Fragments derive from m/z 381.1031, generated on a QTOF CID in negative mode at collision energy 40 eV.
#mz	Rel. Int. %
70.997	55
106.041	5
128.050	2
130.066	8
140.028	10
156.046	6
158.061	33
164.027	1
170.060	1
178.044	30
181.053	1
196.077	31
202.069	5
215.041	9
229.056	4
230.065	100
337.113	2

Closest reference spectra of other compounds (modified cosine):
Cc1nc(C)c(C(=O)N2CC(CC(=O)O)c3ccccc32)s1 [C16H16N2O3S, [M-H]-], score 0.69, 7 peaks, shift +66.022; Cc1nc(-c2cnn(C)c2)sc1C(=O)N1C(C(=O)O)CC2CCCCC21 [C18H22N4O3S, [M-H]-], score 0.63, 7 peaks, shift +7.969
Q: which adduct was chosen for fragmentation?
[M-H]-
Enter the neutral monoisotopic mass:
382.1100
Candidate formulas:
C19H18N4O3S (+1.1 ppm), C9H22ClF2N6O4P (+1.8 ppm), C17H17F3N4OS (+7.5 ppm); 153 CHNOPSFCl formulas within 10 ppm
Formula:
C19H18N4O3S
Assigned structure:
Cc1nc(-c2cnn(C)c2)sc1C(=O)N1Cc2ccccc2CC1C(=O)O
